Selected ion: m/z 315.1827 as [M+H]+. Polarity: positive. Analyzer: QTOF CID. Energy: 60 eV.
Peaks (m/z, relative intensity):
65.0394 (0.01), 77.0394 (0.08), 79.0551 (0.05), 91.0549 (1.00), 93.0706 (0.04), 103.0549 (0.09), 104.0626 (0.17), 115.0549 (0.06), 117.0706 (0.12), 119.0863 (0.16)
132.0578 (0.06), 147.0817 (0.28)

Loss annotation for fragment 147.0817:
C7H12N4O
Formula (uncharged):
C17H22N4O2
Unsaturation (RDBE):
9
Connectivity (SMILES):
CC(C)c1ccc(C(=O)N2CCC(c3nnc(N)o3)CC2)cc1
